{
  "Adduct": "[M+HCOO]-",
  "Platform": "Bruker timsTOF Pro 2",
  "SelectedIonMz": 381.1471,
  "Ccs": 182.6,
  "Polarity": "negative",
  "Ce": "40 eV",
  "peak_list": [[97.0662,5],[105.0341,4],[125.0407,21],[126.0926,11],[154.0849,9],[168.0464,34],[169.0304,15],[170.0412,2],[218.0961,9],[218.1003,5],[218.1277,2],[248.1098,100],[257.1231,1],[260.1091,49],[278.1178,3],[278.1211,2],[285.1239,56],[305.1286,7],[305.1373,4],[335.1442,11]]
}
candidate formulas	C17H21FN2O4 (+1.1 ppm), C20H20F4 (-3.6 ppm), C11H22FN6O3P (+4.1 ppm), C15H26F2N2S2 (-4.9 ppm), C15H29ClN2S2 (+8.4 ppm); 51 CHNOPSFCl formulas within 10 ppm
formula	C17H21FN2O4
smiles	CNC(=O)C12CCOCC1CN(C(=O)c1ccc(CO)c(F)c1)C2
